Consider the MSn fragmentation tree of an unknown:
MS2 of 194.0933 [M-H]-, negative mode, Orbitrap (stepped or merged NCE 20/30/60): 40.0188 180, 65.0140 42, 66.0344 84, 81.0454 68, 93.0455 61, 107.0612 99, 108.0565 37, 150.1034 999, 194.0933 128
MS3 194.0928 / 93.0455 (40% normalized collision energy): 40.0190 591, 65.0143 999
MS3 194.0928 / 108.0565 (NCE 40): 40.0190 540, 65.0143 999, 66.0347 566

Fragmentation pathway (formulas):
C9H12N3O2-, minus C4H7NO2 gives C5H5N2-
C9H12N3O2-, minus C4H6O2 gives C5H6N3-
Question: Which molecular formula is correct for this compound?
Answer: C9H13N3O2
Question: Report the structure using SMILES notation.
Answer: C1CCN(C)C1c1cc(C(=O)O)n[nH]1
